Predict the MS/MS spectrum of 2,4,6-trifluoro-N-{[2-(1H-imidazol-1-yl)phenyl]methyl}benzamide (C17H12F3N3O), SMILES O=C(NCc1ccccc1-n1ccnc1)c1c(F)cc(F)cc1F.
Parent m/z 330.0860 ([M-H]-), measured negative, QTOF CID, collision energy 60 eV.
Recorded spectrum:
masses: [90.999,111.006,131.012]
heights: [157,999,83]
assignment: ["C6F-","C6HF2-","C6H2F3-"]
CCS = 173.3
